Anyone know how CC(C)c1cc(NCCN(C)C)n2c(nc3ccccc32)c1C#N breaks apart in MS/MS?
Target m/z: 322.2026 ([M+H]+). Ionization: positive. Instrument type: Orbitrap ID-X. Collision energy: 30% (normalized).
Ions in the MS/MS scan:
- tall, > 30 %: 72.081; 162.102; 277.145; 322.203
- short, ≤ 5 %: 125.071; 134.071
